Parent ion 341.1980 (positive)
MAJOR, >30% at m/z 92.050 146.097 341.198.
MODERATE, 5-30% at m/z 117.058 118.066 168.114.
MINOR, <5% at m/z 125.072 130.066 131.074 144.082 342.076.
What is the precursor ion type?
[M+H]+
Give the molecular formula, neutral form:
C19H24N4O2
Main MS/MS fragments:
168.114 C8H14N3O+, 146.097 C10H12N+, 144.082 C10H10N+, 131.074 C9H9N+, 130.066 C9H8N+, 118.066 C8H8N+, 117.058 C8H7N+, 92.050 C6H6N+
SMILES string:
O=C(N1CCOC(Cn2cccn2)C1)C1(c2cccnc2)CCCC1
Compound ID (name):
2-[(1H-pyrazol-1-yl)methyl]-4-[1-(pyridin-3-yl)cyclopentanecarbonyl]morpholine
Instrument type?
Bruker timsTOF Pro 2
Collision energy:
20/40/60 eV combined
Collision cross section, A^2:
174.9
